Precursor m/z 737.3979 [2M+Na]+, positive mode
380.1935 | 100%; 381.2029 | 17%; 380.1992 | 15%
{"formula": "C20H27N3O3", "instrument": "Bruker timsTOF Pro 2", "collision_energy": "40 eV"}
